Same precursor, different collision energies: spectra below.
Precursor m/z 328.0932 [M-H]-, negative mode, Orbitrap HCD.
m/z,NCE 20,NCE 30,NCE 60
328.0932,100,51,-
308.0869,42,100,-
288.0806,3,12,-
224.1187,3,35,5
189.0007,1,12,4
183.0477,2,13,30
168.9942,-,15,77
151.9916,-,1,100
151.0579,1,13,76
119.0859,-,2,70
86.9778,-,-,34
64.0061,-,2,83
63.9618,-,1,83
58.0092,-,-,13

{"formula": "C14H17F2N3O2S", "smiles": "Cc1cc(C)c(S(=O)(=O)Nc2c(C(F)F)n[nH]c2C)c(C)c1"}
